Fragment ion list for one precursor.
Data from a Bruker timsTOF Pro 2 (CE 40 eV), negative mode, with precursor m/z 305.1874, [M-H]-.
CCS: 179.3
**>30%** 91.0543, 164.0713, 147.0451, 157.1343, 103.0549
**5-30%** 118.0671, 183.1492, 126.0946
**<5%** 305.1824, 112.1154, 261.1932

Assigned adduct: [M-H]-. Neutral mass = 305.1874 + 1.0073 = 306.1947 Da.
The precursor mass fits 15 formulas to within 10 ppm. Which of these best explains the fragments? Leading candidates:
C17H26N2O3 +1.1 ppm, 97%
C10H26N8OS -1.1 ppm, 83%
C13H22N8O +9.9 ppm, 97%
C17H26N2O3 or C13H22N8O? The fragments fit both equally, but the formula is C17H26N2O3 (+1.1 ppm, RDBE 6).
Explaining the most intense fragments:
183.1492 C10H19N2O-, loss of C7H6O2
164.0713 C9H10NO2-, loss of C8H15NO
157.1343 C8H17N2O-, loss of C9H8O2
147.0451 C9H7O2-, loss of C8H18N2O
118.0671 C8H8N-, loss of C9H17NO3
103.0549 C8H7-, loss of C9H18N2O3
91.0543 C7H7-, loss of C10H18N2O3
Fragment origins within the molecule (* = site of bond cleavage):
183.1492 *CC(*)NC(=O)C(CC(C)(C)C)NC
164.0713 *NC(Cc1ccccc1)C(=O)O
157.1343 *NC(=O)C(CC(C)(C)C)NC
147.0451 *C(Cc1ccccc1)C(=O)O
The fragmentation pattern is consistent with CNC(CC(C)(C)C)C(=O)NC(Cc1ccccc1)C(=O)O, formula C17H26N2O3.
